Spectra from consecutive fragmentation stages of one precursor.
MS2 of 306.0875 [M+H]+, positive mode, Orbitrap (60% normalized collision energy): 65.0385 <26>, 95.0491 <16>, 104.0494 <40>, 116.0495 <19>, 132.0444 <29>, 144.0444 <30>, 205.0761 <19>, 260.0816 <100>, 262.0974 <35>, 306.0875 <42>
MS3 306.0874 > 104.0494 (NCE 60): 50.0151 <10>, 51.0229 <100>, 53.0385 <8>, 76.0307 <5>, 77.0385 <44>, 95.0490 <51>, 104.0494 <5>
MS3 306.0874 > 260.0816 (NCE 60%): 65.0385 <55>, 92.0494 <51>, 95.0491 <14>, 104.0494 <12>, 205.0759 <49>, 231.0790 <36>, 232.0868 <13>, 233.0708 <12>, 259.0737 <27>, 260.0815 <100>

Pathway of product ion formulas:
C17H12N3O3+ -(C10H6N2O3)-> C7H6N+
C17H12N3O3+ -(CH2O2)-> C16H10N3O+
Formula: C17H11N3O3
Smiles: O=C(O)c1cccc(Nc2ncnc3c2oc2ccccc23)c1
